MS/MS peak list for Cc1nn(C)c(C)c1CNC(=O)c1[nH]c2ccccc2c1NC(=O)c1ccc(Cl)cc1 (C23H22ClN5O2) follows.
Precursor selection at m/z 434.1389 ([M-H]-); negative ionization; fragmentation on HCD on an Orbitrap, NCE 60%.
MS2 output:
strong (>30%): 157.0395
medium (5-30%): 129.0446 269.0470
weak (<5%): 102.0340 233.0701 267.0311
